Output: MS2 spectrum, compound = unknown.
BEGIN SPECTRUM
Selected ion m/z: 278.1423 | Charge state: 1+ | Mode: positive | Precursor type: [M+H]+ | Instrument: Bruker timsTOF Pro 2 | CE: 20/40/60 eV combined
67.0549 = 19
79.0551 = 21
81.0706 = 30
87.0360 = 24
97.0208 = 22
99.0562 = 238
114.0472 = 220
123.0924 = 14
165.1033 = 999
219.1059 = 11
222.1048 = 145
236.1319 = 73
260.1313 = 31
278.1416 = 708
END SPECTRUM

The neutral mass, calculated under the [M+H]+ assumption, is 278.1423 - 1.0073 = 277.1350 Da.
Taking C13H16FN5O from the 14 candidates at 10 ppm (+4.1 ppm error, RDBE 8).
Annotated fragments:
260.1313 C13H15FN5+, loss of water (H2O)
236.1319 C11H15FN5+, loss of C2H2O
165.1033 C9H13N2O+, loss of C4H4FN3
114.0472 C4H5FN3+, loss of C9H12N2O
99.0562 C4H7N2O+, loss of C9H10FN3
These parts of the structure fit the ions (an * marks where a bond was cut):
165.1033 *C1CCC(Cc2nnc(C)o2)C1
114.0472 *Nc1ncc(F)cn1
99.0562 *Cc1nnc(C)o1
Pretty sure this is 5-fluoro-N-[(1S,3R)-3-[(5-methyl-1,3,4-oxadiazol-2-yl)methyl]cyclopentyl]pyrimidin-2-amine, C13H16FN5O, SMILES Cc1nnc(CC2CCC(Nc3ncc(F)cn3)C2)o1.
